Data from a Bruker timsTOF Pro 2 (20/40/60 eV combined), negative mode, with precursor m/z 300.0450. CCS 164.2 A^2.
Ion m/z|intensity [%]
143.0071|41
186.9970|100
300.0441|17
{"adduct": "[M-H]-", "formula": "C13H13ClFNO4", "smiles": "C1OCCN(C(=O)c2cc(C)c(F)cc2Cl)C1C(=O)O"}
